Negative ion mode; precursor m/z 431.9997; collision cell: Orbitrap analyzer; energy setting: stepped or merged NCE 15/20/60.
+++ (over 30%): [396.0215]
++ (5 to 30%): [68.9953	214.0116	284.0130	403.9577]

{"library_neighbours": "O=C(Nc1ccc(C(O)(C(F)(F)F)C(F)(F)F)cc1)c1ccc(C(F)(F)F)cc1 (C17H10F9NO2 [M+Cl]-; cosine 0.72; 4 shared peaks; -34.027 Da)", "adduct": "[M+Cl]-", "neutral_mass": "397.0304", "formula": "C16H10ClF6NO2", "rdbe": "9", "smiles": "O=C(Nc1ccc(C(O)(C(F)(F)F)C(F)(F)F)cc1)c1ccccc1Cl"}
